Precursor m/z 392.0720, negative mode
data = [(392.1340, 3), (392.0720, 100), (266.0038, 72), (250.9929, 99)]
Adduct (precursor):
[M-H]-
Formula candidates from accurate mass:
C11H14F6N5O2P (+0.9 ppm), C16H22F2NO2PS2 (-1.2 ppm), C19H20ClNO4S (-2.2 ppm), C12H26Cl2N3O3PS (-4.3 ppm), C15H21FNO6PS (-4.7 ppm); 89 CHNOPSFCl formulas within 5 ppm
Formula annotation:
C19H20ClNO4S
Deduce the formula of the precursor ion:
C19H19ClNO4S-
Structure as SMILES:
O=C(O)C1(NS(=O)(=O)c2ccc(-c3ccc(Cl)cc3)cc2)CCCCC1
Instrument:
Orbitrap ID-X
Collision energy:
20% (normalized)
